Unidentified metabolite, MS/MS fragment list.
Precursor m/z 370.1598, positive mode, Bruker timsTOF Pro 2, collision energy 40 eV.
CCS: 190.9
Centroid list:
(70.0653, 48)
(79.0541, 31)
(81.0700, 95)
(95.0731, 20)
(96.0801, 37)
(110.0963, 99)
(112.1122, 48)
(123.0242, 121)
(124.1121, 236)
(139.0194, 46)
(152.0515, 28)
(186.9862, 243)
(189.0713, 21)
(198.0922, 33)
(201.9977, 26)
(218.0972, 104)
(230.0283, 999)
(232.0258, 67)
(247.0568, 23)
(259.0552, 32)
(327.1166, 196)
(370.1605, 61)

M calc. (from [M+H]+): 370.1598 - 1.0073 = 369.1525 Da
Q: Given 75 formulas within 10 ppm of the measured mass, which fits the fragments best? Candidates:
C17H24FN3O3S +0.8 ppm, 96%
C17H22ClF2N5 -1.8 ppm, 93%
C13H23N9S2 +2.0 ppm, 93%
Formula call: C17H24FN3O3S | +0.8 ppm | RDBE 7
Product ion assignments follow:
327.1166 C15H20FN2O3S+, loss of C2H5N
230.0283 C9H9FNO3S+, loss of C8H16N2
186.9862 C7H4FO3S+, loss of C10H21N3
124.1121 C8H14N+, loss of C9H11FN2O3S
123.0242 C7H4FO+, loss of C10H21N3O2S
112.1122 C7H14N+, loss of C10H11FN2O3S
110.0963 C7H12N+, loss of C10H13FN2O3S
81.0700 C6H9+, loss of C11H16FN3O3S
70.0653 C4H8N+, loss of C13H17FN2O3S
Likely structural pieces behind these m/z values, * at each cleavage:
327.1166 *S(=O)(=O)c1ccc(F)c(C(=O)N2CCC23CCN(C)CC3)c1
230.0283 *C(=O)c1cc(S(=O)(=O)NCC)ccc1F
186.9862 *C(=O)c1cc(S(*)(=O)=O)ccc1F
124.1121 *CCC1(*)CCN(C)CC1
Answer: C17H24FN3O3S, CCNS(=O)(=O)c1ccc(F)c(C(=O)N2CCC23CCN(C)CC3)c1
